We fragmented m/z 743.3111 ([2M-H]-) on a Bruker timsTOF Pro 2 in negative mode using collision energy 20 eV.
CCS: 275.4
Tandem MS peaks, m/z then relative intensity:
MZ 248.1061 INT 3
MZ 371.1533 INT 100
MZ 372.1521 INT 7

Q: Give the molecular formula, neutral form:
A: C19H21FN4O3
